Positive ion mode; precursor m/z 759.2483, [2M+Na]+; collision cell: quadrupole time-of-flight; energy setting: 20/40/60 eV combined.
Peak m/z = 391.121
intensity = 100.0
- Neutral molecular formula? C19H20N4O2S
- Degree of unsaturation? 12
